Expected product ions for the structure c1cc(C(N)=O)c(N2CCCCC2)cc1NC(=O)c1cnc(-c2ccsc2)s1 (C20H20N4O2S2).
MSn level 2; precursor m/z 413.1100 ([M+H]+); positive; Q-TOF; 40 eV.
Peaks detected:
133.064 <6> / 160.112 <4> / 161.035 <4> / 165.978 <32> / 167.994 <7> / 173.035 <3> / 173.108 <16> / 175.123 <3> / 187.087 <4> / 193.974 <76> /
201.103 <22> / 219.137 <7> / 229.098 <63> / 327.014 <8> / 328.021 <8> / 340.022 <43> / 353.030 <5> / 368.090 <5> / 396.084 <100> / 413.112 <4>
CCS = 212.8
